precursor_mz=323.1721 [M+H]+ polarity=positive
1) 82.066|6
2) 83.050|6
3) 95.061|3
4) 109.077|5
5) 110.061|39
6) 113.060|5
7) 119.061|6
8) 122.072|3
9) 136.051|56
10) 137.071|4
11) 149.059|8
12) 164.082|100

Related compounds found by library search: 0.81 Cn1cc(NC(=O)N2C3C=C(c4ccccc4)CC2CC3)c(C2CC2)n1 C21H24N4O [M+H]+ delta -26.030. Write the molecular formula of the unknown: C15H22N4O4. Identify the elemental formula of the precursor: C15H23N4O4+. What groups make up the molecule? carboxylic acid, methoxy, urea, pyrrolidine, pyrazole. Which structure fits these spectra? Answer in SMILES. COCC1(C(=O)O)CCN(C(=O)Nc2cn(C)nc2C2CC2)C1. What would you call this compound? 1-[(3-cyclopropyl-1-methyl-1H-pyrazol-4-yl)carbamoyl]-3-(methoxymethyl)pyrrolidine-3-carboxylic acid. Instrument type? Bruker timsTOF Pro 2. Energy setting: 40 eV. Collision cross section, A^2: 181.9.
